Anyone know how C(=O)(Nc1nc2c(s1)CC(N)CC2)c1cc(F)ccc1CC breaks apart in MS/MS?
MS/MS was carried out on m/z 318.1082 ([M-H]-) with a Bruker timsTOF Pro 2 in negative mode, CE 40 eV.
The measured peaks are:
[117.0452,12]; [125.0170,19] = C5H5N2S-; [126.0027,3]; [141.0471,7]; [150.9968,53] = C6H3N2OS-;
[167.0513,38]; [191.0633,38]; [241.0772,19]; [256.0632,9]; [256.0895,10];
[263.0640,9] = C16H11N2S-; [275.0656,71] = C14H12FN2OS-; [301.0779,4]; [318.1089,100] = C16H17FN3OS-
